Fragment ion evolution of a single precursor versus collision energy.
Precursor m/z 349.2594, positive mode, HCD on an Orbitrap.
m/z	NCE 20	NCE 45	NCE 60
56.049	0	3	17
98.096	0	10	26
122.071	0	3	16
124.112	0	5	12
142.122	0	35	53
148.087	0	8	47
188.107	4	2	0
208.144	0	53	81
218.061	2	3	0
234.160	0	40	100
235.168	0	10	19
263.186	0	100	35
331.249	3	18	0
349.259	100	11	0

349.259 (C19H33N4O2+) rules the low-energy spectrum, and 234.160 (C13H20N3O+) rules the high-energy one.
Adduct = [M+H]+
Formula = C19H32N4O2
Smiles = Cc1cc(N2CCC(C)(O)CC2)nc(C(C)N2CCC(C)(O)CC2)n1
